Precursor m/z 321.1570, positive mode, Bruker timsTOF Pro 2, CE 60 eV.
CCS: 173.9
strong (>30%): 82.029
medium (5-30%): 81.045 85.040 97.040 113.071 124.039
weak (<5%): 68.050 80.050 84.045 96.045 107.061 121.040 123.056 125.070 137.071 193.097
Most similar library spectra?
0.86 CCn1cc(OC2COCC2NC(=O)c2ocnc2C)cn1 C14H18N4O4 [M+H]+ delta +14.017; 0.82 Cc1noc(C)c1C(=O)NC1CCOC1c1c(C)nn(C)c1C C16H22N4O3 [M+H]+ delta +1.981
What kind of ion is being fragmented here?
[M+H]+
Give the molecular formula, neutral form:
C15H20N4O4
What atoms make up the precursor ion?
C15H21N4O4+
Output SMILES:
CCn1cc(OC2COCC2NC(=O)c2c(C)noc2C)cn1
